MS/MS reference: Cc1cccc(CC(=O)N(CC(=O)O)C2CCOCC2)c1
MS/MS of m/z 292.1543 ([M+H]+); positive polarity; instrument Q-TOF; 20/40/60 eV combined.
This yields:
76.040  28 [C2H6NO2+] | 77.040  72 [C6H5+] | 79.056  67 [C6H7+] | 85.066  29 [C5H9O+] |
88.040  120 [C3H6NO2+] | 103.055  56 [C8H7+] | 105.071  1000 [C8H9+] | 114.092  45 [C6H12NO+] |
160.097  890 [C7H14NO3+] | 208.097  21 [C11H14NO3+] | 292.155  39 [C16H22NO4+]
Ion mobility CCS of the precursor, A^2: 167.7
